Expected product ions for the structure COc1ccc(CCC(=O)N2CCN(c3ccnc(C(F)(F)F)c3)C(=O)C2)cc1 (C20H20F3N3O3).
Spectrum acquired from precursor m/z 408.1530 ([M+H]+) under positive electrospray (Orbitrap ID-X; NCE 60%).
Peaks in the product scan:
peakList <- data.frame(mz = c(56.0492, 71.0600, 121.0645, 148.0367, 161.0446, 163.0477, 175.0478, 187.0679, 189.0634, 202.1100, 217.1337, 218.0902),
  intensity = c(13, 4, 100, 6, 12, 6, 19, 5, 49, 3, 4, 91))
